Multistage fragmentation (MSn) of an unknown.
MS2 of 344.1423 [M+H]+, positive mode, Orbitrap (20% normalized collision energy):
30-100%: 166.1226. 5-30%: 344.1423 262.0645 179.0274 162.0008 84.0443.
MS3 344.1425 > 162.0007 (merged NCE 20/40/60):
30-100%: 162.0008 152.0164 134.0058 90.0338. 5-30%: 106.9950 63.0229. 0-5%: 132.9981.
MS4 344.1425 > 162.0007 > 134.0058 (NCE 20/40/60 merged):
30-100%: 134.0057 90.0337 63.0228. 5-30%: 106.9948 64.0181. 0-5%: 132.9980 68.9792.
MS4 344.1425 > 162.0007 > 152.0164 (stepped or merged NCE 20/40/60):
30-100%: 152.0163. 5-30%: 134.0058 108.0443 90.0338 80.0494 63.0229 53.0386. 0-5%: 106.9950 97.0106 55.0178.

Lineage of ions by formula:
C18H22N3O2S+ -(C10H18N2O)-> C8H4NOS+ -(CO)-> C7H4NS+
- Deduce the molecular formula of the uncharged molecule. C18H21N3O2S
- Identify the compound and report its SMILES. O=C(NC1CC(=O)N(C2CCCCC2)C1)c1cnc2ccsc2c1
